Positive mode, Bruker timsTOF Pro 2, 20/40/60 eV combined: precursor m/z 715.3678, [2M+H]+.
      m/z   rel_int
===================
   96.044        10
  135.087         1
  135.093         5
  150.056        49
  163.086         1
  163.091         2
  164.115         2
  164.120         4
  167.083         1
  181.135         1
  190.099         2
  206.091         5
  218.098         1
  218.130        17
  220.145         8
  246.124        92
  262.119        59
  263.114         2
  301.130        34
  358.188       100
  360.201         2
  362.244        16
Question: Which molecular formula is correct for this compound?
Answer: C18H23N5O3
Question: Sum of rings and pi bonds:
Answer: 10
Question: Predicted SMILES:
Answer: C(NC(=O)C1CC(=O)N(C2CC2)C1c1cnn(C)c1C)c1ncoc1C
